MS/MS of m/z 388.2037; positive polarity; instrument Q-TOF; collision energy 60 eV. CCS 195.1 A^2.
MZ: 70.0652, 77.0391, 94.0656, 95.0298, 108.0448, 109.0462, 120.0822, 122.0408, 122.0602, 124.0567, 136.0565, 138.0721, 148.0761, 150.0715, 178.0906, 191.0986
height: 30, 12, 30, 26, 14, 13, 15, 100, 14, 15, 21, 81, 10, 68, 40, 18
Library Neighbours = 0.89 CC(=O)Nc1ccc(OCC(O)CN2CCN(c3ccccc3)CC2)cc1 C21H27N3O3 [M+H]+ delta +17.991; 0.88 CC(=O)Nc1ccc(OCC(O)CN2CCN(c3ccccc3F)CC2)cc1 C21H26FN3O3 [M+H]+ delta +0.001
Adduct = [M+H]+
Candidate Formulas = C16H29F4N3OS (-0.8 ppm), C21H26FN3O3 (+1.6 ppm), C16H35ClNO5P (+5.9 ppm), C18H28ClF2N5 (-9.6 ppm); 72 CHNOPSFCl formulas within 10 ppm
Formula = C21H26FN3O3
Precursor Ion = C21H27FN3O3+
Fragments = 178.0906 C10H11FN2+, 150.0715 C9H9FN+, 138.0721 C8H9FN+, 136.0565 C8H7FN+, 122.0408 C7H5FN+, 95.0298 C6H4F+, 94.0656 C6H8N+, 70.0652 C4H8N+
Rdbe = 10
Smiles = CC(=O)Nc1ccc(OCC(O)CN2CCN(c3ccc(F)cc3)CC2)cc1
